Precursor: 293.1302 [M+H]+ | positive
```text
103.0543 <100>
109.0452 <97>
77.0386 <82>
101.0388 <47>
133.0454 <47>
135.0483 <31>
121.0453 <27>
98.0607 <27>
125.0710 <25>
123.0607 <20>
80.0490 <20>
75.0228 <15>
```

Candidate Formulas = C15H17FN2O3 (+2.1 ppm), C9H19F3N2O5 (-5.8 ppm), C23H16 (-7.8 ppm); 30 CHNOPSFCl formulas within 10 ppm
Formula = C15H17FN2O3
Fragments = 133.0454 C9H6F+, 109.0452 C7H6F+, 103.0543 C8H7+, 101.0388 C8H5+, 77.0386 C6H5+
Diagnostic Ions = 109.0452 = fluorobenzyl; 77.0386 = phenyl
Smiles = O=C1CC(C(=O)NC2(c3ccccc3F)COC2)CCN1
Instrument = Bruker timsTOF Pro 2
Collision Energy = 60 eV
Ccs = 160.9
